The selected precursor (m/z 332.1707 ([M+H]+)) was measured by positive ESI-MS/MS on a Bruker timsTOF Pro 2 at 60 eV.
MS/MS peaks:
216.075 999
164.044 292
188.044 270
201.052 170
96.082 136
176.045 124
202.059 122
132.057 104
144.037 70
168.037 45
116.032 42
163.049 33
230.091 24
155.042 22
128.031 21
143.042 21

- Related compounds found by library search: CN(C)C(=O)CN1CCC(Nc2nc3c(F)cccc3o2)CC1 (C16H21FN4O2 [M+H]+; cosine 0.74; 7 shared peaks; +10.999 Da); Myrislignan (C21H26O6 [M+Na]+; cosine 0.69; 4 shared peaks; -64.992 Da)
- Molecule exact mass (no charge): 331.1620
- Candidate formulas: C14H20F3N5O (+4.3 ppm), C16H26FNO3S (+5.1 ppm), C14H28F3NS2 (+5.7 ppm), C12H25N7S2 (+6.5 ppm); 36 CHNOPSFCl formulas within 10 ppm
- Formula: C14H20F3N5O
- Which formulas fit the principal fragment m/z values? 216.075 C9H9F3N3+, 202.059 C8H7F3N3+, 188.044 C7H5F3N3+, 176.045 C6H5F3N3+, 168.037 C7H4F2N3+, 164.044 C5H5F3N3+, 96.082 C6H10N+
- Functional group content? amide; tertiary amine; piperidine; trifluoromethyl
- Resolved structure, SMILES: CN(C)C(=O)CN1CCC(Nc2ccc(C(F)(F)F)nn2)CC1
- Assigned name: N,N-dimethyl-2-(4-{[6-(trifluoromethyl)pyridazin-3-yl]amino}piperidin-1-yl)acetamide
